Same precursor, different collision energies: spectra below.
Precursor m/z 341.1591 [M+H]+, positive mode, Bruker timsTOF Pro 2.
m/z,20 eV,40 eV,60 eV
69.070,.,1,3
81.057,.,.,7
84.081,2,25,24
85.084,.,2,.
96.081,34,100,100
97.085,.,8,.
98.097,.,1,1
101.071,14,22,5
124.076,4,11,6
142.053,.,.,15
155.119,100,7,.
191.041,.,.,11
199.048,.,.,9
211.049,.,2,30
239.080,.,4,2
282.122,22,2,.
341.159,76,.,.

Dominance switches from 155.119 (C8H15N2O+) to 96.081 (C6H10N+) across the collision energy range.
1. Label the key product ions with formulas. 282.122 C14H15F3N3+; 211.049 C10H6F3N2+; 191.041 C10H5F2N2+; 155.119 C8H15N2O+; 142.053 C9H6N2+; 124.076 C7H10NO+; 101.071 C4H9N2O+; 96.081 C6H10N+
2. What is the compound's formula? C16H19F3N4O
3. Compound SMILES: CNC(=O)CN1CCC(Nc2ccc(C#N)c(C(F)(F)F)c2)CC1
